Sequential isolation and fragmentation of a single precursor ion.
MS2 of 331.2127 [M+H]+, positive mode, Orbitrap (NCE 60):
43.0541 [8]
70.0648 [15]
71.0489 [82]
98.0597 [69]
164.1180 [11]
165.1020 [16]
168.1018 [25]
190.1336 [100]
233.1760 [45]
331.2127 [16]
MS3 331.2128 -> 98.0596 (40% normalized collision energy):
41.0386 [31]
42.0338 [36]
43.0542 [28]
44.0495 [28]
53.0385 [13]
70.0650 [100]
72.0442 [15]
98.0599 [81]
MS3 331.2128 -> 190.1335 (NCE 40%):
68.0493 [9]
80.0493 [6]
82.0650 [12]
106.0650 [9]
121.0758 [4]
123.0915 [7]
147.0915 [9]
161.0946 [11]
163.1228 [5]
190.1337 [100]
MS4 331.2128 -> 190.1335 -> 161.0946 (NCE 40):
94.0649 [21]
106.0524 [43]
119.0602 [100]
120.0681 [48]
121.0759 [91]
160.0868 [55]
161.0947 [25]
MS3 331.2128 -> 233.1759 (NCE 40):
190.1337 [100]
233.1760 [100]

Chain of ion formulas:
C18H27N4O2+ -(C13H19N3O)-> C5H8NO+
C18H27N4O2+ -(C7H11NO2)-> C11H16N3+ -(C2H5)-> C9H11N3+
C18H27N4O2+ -(C5H6O2)-> C13H21N4+
1. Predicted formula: C18H26N4O2
2. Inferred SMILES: Cc1nc(C2CC2)nc(N2CCN(C(=O)C3CCCO3)CC2)c1C
